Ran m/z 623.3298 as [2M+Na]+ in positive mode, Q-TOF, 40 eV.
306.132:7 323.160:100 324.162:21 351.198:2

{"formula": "C15H20N6O"}
